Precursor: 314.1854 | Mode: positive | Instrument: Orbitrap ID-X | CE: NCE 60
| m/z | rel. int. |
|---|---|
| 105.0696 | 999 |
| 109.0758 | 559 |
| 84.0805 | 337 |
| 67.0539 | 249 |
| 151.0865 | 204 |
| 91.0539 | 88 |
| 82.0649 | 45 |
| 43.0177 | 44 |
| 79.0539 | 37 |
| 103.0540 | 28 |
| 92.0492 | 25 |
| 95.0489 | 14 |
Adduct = [M+H]+
Neutral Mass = 313.1790
Precursor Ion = C18H24N3O2+
Fragments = 151.0865 C8H11N2O+; 109.0758 C6H9N2+; 105.0696 C8H9+; 91.0539 C7H7+; 84.0805 C5H10N+; 82.0649 C5H8N+; 67.0539 C5H7+; 43.0177 C2H3O+
Diagnostic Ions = 91.0539 = benzyl/tropylium
Formula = C18H23N3O2
Rdbe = 9
Groups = amide; benzene ring
Smiles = Cc1nc(C2(NC(=O)CC(C)c3ccccc3)CCCC2)no1
